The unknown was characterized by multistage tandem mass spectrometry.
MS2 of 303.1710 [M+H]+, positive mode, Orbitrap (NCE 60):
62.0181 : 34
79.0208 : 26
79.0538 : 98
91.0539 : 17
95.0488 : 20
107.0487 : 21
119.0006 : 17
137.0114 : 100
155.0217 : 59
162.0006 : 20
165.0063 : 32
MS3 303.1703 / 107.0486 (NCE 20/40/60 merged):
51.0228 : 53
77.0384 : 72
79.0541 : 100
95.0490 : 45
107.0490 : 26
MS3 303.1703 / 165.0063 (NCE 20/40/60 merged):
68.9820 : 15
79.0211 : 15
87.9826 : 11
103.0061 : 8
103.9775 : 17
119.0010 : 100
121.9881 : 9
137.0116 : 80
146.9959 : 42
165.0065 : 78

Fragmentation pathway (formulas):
C17H23N2O3+, minus C10H16N2O2 gives C7H7O+
- Predicted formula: C17H22N2O3
- What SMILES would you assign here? O=C(NCCCc1ccccc1)NCCC(O)c1ccoc1
